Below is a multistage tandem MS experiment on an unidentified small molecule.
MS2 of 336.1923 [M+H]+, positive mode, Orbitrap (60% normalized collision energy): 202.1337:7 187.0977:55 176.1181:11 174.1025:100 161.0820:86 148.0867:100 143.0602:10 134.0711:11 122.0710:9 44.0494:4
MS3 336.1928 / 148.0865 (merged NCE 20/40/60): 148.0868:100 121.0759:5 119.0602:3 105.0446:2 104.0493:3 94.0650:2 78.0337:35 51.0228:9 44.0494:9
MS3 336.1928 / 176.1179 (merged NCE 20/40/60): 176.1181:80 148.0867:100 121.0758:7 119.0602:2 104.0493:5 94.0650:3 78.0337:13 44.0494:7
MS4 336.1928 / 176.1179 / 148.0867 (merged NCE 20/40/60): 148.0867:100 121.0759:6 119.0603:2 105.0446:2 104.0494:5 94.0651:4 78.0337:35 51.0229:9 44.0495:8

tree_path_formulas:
C18H22N7+, minus C10H12N4 gives C8H10N3+
C18H22N7+, minus C8H8N4 gives C10H14N3+, minus C2H4 gives C8H10N3+
- What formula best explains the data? C18H21N7
- Output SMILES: C1CN(c2ncnc3cc[nH]c23)CCN1c1cc(C2CCC2)ncn1
